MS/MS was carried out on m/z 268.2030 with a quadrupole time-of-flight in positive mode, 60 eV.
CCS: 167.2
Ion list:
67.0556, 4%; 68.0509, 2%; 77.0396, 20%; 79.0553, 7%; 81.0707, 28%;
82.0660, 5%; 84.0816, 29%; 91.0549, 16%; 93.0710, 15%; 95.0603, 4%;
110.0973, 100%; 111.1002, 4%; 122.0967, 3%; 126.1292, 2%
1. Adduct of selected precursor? [M+H]+
2. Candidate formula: C14H25N3O2
3. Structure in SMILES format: NC1CN(C(=O)COC2CCNCC2)CC12CCC2
